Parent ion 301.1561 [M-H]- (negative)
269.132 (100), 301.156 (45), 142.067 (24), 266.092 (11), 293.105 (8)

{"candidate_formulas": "C8H24FN6O3P (+0.7 ppm), C17H22N2O3 (+1.1 ppm), C14H23FN2O4 (-2.7 ppm); 21 CHNOPSFCl formulas within 10 ppm", "formula": "C17H22N2O3", "neutral_losses": "CH4O (methanol) to 269.132", "groups": "amide, alcohol, methoxy, benzene ring, pyridine", "smiles": "COCC(C)(CCO)NC(=O)c1ccc2nc(C)ccc2c1", "instrument": "Bruker timsTOF Pro 2", "collision_energy": "20/40 eV combined", "ccs": "179.4"}
